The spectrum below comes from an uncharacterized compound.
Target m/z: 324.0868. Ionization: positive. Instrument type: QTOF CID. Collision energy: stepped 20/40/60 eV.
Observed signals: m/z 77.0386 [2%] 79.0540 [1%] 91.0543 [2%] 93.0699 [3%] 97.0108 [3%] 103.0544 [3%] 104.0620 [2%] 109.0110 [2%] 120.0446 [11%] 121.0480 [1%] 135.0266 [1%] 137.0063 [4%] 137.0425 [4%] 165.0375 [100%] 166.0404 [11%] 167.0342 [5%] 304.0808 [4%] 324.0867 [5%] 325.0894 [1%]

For [M+H]+ the neutral molecule weighs 324.0868 - 1.0073 = 323.0795.
At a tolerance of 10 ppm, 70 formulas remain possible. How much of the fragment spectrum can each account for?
C16H15F2NO2S +1.1 ppm, 99%
C11H13N7O3S -1.7 ppm, 97%
C13H13F4NO4 +4.5 ppm, 99%
C19H14FNOS +4.7 ppm, 99%
C16H18FNOS2 -5.8 ppm, 99%
Fragment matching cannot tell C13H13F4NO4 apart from C16H15F2NO2S; the correct formula is C16H15F2NO2S (+1.1 ppm, RDBE 9).
So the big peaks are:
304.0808 C16H15FNO2S+, loss of hydrogen fluoride (FH)
137.0425 C8H9S+, loss of C8H7F2NO2
120.0446 C7H6NO+, loss of C9H10F2OS
97.0108 C5H5S+, loss of C11H11F2NO2
Fragmentation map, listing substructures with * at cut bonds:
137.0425 *c1cc2c(s1)CCCC2
120.0446 *C(=O)Nc1ccccc1*
So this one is N-[2-(difluoromethoxy)phenyl]-4,5,6,7-tetrahydro-1-benzothiophene-2-carboxamide, C16H15F2NO2S, with SMILES O=C(Nc1ccccc1OC(F)F)c1cc2c(s1)CCCC2.
